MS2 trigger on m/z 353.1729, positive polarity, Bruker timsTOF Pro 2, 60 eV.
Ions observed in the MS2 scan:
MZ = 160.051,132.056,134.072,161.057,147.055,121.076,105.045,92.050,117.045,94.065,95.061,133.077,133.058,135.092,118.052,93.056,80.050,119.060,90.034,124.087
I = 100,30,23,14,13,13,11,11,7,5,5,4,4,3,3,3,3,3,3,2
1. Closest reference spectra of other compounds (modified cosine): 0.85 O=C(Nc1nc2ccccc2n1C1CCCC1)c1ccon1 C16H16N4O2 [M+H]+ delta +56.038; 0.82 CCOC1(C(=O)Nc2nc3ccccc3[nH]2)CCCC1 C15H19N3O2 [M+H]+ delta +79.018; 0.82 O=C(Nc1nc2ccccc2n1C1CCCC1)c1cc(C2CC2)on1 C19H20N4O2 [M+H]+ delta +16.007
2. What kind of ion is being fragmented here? [M+H]+
3. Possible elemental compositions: C18H20N6O2 (+2.4 ppm), C14H28N2O6S (-3.4 ppm), C23H22F2O (+5.0 ppm); 57 CHNOPSFCl formulas within 10 ppm
4. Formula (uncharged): C18H20N6O2
5. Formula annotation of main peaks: 160.051 C8H6N3O+, 147.055 C8H7N2O+, 134.072 C7H8N3+, 132.056 C7H6N3+, 121.076 C7H9N2+, 117.045 C7H5N2+, 105.045 C6H5N2+, 92.050 C6H6N+
6. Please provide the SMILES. CN1C(=O)CCC(C(=O)Nc2nc3ccccc3[nH]2)C1c1ccnn1C
